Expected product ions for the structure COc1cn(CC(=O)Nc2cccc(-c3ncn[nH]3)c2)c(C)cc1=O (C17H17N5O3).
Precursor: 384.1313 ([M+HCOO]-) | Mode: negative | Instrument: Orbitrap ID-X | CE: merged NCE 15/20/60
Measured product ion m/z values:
**Small peaks, <5%** 61.988 / 280.120 [C15H14N5O-] / 137.047 / 178.050 [C9H8NO3-] / 138.055 / 169.051 / 265.096 / 163.027 / 157.064 / 264.088
**Mid-size peaks, 5-30%** 158.059 / 159.067 / 185.046 / 123.032
**Big peaks, >30%** 338.126 [C17H16N5O3-] / 199.062
